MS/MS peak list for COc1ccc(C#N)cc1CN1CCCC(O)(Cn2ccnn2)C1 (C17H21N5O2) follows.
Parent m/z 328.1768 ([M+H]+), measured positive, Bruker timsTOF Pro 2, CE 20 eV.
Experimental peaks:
s (over 30%) at m/z 146.0606 328.1774.
m (5 to 30%) at m/z 96.0813 114.0920 241.1344 259.1448.
w (up to 5%) at m/z 116.0501 229.1346 243.1497 300.1710 310.1667.
